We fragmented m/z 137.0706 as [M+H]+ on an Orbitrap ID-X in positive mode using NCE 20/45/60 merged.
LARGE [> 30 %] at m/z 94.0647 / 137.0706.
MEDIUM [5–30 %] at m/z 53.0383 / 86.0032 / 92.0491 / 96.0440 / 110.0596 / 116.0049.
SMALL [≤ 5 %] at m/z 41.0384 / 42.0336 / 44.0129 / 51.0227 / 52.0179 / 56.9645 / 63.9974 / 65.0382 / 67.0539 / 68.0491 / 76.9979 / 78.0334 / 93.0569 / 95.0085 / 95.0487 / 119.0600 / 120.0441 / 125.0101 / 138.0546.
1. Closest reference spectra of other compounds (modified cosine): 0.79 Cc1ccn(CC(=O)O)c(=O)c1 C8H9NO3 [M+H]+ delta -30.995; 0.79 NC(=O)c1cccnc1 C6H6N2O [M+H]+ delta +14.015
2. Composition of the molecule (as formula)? C7H8N2O
3. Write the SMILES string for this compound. NC(=O)c1ccc(C)nc1
4. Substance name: 6-Methylnicotinamide
